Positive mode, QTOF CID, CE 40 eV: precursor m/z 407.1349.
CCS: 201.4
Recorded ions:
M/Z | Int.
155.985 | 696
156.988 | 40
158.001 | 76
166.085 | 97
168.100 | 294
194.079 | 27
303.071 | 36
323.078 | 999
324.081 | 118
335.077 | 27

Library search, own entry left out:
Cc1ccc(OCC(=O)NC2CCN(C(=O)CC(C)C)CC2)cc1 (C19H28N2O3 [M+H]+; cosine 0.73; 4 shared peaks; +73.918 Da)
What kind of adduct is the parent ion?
[M+H]+
Formula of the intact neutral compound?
C18H22ClF3N2O3
Note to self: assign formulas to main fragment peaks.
323.078 C13H15ClF3N2O2+, 303.071 C13H14ClF2N2O2+, 168.100 C7H13F3N+, 166.085 C7H11F3N+, 158.001 C6H5ClNO2+
Assigned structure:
N1(C(=O)c2cnc(OC3CCOCC3)c(Cl)c2)CCCC(CC(F)(F)F)C1
